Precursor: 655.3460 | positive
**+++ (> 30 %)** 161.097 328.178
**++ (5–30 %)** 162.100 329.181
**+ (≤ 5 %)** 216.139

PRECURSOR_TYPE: [2M+H]+. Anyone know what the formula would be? C17H21N5O2. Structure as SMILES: CC(C)(C)c1ccc(C(=O)N2CC(n3cc(C(N)=O)nn3)C2)cc1. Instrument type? Bruker timsTOF Pro 2. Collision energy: stepped 20/40/60 eV. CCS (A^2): 262.4.
